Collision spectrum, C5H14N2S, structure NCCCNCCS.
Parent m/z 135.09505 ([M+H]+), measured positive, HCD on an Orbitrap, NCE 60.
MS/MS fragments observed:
44.04948 26 (C2H6N+); 44.97935 216 (CHS+); 47.99023 85; 62.00581 668; 73.01054 407 (C3H5S+); 90.03713 1000 (C3H8NS+)
